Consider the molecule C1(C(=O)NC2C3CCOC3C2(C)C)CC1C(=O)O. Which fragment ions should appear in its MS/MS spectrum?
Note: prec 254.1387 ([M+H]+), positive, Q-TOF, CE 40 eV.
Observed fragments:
30-100%: [69.0705 [C5H9+]; 77.0384 [C6H5+]; 79.0540 [C6H7+]; 83.0491 [C5H7O+]; 91.0545 [C7H7+]; 95.0857 [C7H11+]; 97.0653 [C6H9O+]; 107.0860 [C8H11+]; 125.0969 [C8H13O+]]
5-30%: [69.0347 [C4H5O+]; 70.0654 [C4H8N+]; 81.0711 [C6H9+]; 93.0695 [C7H9+]; 105.0698 [C8H9+]; 112.0399 [C5H6NO2+]; 113.0233 [C5H5O3+]]
0-5%: [65.0391 [C5H5+]; 83.0856 [C6H11+]; 92.0629 [C7H8+]]
Ion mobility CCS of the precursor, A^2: 162.4
